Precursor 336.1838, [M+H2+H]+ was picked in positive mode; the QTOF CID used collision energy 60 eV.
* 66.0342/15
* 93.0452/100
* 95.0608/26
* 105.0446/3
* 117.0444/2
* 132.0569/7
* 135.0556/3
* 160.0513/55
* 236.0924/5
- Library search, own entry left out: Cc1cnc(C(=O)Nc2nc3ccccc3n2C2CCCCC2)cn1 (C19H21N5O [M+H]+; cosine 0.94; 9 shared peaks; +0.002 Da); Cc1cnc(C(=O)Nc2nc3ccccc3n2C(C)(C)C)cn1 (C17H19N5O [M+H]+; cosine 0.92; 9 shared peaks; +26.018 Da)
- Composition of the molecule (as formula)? C16H23N5OS
- Fragment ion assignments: 160.0513 C8H6N3O+, 95.0608 C5H7N2+, 93.0452 C5H5N2+, 66.0342 C4H4N+
- What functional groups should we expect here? urea, pyrrolidine, pyrazole, thiazole
- Output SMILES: Cc1nc(CCNC(=O)N2CCC(Cc3cnn(C)c3)C2)cs1
